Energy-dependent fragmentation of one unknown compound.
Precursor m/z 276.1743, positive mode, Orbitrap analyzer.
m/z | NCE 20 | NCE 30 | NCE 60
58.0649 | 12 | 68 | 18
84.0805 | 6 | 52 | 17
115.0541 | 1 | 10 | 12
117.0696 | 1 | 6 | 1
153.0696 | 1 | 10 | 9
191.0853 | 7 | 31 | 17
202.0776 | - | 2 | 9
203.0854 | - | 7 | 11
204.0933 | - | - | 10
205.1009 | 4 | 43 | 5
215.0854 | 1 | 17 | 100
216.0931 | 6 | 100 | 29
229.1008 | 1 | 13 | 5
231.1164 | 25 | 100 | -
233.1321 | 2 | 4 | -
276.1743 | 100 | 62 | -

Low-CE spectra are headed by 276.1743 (C20H22N+); high-CE spectra are headed by 215.0854 (C17H11+).
1. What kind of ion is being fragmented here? [M+H]+
2. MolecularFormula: C20H21N
3. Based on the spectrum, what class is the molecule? Benzenoids / Dibenzocycloheptenes
4. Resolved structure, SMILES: c1ccc2c(c1)C(=CCCN(C)C)c1ccccc1C=C2
5. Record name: cyclobenzaprine
